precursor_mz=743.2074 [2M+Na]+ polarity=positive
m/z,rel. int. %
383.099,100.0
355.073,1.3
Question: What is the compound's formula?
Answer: C19H15F3N2O2
Question: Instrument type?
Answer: Bruker timsTOF Pro 2
Question: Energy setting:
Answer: 20/40/60 eV combined
Question: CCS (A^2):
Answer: 246.6
